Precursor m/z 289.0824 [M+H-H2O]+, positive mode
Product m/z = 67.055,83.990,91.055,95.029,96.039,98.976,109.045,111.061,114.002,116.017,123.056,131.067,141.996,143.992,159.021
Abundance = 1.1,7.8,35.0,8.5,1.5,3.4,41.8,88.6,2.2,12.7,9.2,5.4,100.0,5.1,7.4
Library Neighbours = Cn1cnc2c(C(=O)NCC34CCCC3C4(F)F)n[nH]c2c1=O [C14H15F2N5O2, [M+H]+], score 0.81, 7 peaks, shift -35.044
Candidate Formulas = C12H16F2N2O3S (+2.3 ppm), C9H21Cl2FN4S (+2.9 ppm), C20H15FS (-7.1 ppm); 64 CHNOPSFCl formulas within 10 ppm
Formula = C12H16F2N2O3S
Smiles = COc1cc(C(=O)NCC2(O)CCC(F)(F)CC2)sn1
Instrument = Bruker timsTOF Pro 2
Collision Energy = 40 eV
Ccs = 162.7
